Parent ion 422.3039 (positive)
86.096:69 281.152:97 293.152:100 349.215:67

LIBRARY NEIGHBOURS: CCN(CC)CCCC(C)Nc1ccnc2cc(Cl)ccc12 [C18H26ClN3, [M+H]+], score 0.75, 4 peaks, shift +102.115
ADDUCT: [M+H]+
CANDIDATE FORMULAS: C23H40ClN5 (-1.4 ppm), C22H44ClNO4 (+1.7 ppm), C24H35N7 (+2.9 ppm), C16H39N9O2S (+4.5 ppm), C23H45ClFNS (+5.0 ppm); 17 CHNOPSFCl formulas within 5 ppm
FORMULA: C24H35N7
FRAGMENTS: 293.152 C16H17N6+; 281.152 C15H17N6+; 86.096 C5H12N+
RDBE: 11
CLASS: Aminoquinolines and derivatives
SMILES: CCN(CC)CCCC(C)Nc1nc(C)cc(Nc2ccc3nc(C)cc(N)c3c2)n1
INSTRUMENT: Orbitrap ID-X
COLLISION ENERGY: NCE 60%
